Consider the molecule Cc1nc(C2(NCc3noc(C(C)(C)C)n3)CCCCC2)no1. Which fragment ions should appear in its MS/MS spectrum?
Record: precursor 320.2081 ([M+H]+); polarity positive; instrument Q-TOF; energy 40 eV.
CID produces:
79.0546 (20, C6H7+), 81.0701 (49, C6H9+), 95.0612 (6, C5H7N2+), 96.0815 (8, C6H10N+), 106.0658 (11), 110.0970 (87, C7H12N+), 123.0923 (100, C7H11N2+), 125.1082 (6, C7H13N2+), 135.0923 (28, C8H11N2+), 152.1188 (14, C8H14N3+), 165.1030 (11, C9H13N2O+), 236.1765 (12, C13H22N3O+)
Ion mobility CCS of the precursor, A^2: 182.7
